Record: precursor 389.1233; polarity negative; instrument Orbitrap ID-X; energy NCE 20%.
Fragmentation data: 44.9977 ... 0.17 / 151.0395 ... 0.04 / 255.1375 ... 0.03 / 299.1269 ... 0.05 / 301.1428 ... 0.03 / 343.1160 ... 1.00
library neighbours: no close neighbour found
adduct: [M+HCOO]-
candidate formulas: C12H23ClF2N4OS (+0.5 ppm), C19H20O6 (-2.6 ppm), C13H25ClO8 (+3.8 ppm); 36 CHNOPSFCl formulas within 5 ppm
formula: C19H20O6
class: Lactones / Gamma butyrolactones
smiles: c1(C2CC3(C(=O)O2)C(C)CC2(O)OC(=O)C4=C2C3CCC4)ccoc1
